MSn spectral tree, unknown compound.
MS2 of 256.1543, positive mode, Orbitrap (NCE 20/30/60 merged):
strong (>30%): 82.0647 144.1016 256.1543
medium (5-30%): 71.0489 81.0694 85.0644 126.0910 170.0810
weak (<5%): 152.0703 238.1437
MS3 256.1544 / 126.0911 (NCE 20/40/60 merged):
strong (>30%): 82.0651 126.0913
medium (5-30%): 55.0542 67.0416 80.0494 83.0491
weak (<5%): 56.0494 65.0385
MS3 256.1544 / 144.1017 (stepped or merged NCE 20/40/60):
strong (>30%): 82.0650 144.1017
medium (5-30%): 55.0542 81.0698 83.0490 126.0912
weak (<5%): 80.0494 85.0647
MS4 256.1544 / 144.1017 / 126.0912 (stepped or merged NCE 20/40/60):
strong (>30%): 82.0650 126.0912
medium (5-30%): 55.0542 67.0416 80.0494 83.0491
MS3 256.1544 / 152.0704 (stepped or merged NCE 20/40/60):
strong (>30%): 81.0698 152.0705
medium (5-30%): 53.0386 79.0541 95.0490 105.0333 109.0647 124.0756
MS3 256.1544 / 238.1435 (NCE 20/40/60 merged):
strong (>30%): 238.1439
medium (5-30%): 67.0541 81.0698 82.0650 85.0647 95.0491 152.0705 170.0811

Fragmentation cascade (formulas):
C13H22NO4+, minus C6H10O3 gives C7H12NO+
C13H22NO4+, minus C6H8O2 gives C7H14NO2+, minus H2O gives C7H12NO+
C13H22NO4+, minus C5H12O2 gives C8H10NO2+
C13H22NO4+, minus H2O gives C13H20NO3+
Adduct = [M+H]+
Formula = C13H21NO4
Smiles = O=C(O)CC1CCN(C(=O)CC2CCCO2)CC1
Name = 2-{1-[2-(oxolan-2-yl)acetyl]piperidin-4-yl}acetic acid
